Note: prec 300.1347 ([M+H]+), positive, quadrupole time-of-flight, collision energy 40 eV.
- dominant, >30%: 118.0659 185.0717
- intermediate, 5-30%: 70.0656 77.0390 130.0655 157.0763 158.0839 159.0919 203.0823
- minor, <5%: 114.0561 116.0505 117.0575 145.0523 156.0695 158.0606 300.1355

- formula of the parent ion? C16H18N3O3+
- Composition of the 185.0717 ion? C11H9N2O+
- From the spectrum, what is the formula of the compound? C16H17N3O3
- Number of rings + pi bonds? 10
- What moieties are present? carboxylic acid, amide, benzene ring, pyrazole
- SMILES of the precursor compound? c1cccc(-n2ncc(C(=O)N(CC(=O)O)C3CC3)c2C)c1
- Name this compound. 2-[N-cyclopropyl-1-(5-methyl-1-phenyl-1H-pyrazol-4-yl)formamido]acetic acid
